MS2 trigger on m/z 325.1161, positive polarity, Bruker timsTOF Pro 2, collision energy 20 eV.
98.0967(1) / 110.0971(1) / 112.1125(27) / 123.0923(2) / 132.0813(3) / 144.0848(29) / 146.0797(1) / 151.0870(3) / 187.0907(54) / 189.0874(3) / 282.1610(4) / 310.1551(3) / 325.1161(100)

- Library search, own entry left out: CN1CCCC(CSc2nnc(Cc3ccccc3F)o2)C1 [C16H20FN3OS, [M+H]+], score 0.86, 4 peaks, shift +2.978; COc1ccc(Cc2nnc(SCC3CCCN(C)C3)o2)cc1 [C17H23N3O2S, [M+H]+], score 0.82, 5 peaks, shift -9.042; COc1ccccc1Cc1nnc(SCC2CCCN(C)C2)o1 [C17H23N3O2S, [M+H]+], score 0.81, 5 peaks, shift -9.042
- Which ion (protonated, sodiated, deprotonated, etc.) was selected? [M+H]+
- Which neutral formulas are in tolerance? C11H21N2O7P (+0.6 ppm), C8H18Cl2N10 (-1.5 ppm), C13H16F4N2O3 (-2.7 ppm), C14H20N4OS2 (+3.0 ppm), C13H19F3N2O2S (-9.6 ppm); 64 CHNOPSFCl formulas within 10 ppm
- Give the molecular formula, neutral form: C14H20N4OS2
- SMILES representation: s1c(C)nc(C)c1-c1nnc(SCC2CCCN(C)C2)o1
- Name: 3-({[5-(2,4-dimethyl-1,3-thiazol-5-yl)-1,3,4-oxadiazol-2-yl]sulfanyl}methyl)-1-methylpiperidine
